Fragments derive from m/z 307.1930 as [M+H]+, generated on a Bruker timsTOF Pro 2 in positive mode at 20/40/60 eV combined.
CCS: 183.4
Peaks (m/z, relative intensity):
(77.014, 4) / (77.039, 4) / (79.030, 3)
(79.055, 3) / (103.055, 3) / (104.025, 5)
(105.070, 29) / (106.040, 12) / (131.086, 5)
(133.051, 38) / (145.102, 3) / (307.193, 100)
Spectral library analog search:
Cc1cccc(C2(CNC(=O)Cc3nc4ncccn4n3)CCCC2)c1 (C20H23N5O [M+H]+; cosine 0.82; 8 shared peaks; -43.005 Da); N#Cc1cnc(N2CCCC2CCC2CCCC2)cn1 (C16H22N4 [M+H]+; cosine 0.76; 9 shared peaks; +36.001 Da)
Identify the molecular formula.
C19H22N4
Which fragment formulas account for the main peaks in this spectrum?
133.051 C6H5N4+; 106.040 C5H4N3+; 105.070 C8H9+
What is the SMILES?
Cc1ccc(CCC2CCN(c3cnc(C#N)cn3)CC2)cc1
